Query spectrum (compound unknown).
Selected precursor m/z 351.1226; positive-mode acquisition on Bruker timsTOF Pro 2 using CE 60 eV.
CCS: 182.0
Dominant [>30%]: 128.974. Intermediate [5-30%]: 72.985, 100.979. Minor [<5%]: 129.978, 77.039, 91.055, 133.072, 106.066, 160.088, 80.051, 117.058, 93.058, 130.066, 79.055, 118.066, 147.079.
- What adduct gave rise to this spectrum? [M+H]+
- What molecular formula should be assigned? C16H19ClN4O3
- Proposed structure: COCc1n[nH]c(C2CN(C(=O)c3ccc(Cl)o3)CC2C2CC2)n1
